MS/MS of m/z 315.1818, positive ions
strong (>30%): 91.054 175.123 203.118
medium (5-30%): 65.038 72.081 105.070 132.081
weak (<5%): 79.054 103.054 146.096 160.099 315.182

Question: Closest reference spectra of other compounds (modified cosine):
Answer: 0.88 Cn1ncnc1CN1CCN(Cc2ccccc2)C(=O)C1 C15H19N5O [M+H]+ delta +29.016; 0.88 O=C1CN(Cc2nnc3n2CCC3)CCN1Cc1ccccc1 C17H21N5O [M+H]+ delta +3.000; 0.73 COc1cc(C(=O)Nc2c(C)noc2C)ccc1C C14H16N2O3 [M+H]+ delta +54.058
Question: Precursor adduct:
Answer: [M+H]+
Question: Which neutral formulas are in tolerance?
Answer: C17H22N4O2 (+0.8 ppm), C17H30OS2 (+2.3 ppm), C14H26ClF3N2 (+2.7 ppm), C12H22F4N4O (+4.9 ppm); 14 CHNOPSFCl formulas within 5 ppm
Question: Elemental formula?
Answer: C17H22N4O2
Question: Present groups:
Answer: lactam; tertiary amine; benzene ring; piperazine
Question: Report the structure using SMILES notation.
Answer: CC(C)c1noc(CN2CCN(Cc3ccccc3)C(=O)C2)n1
Question: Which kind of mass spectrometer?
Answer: Orbitrap ID-X, MSn scans merged into one pseudo-MS2
Question: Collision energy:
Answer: merged NCE 15/20/40/60
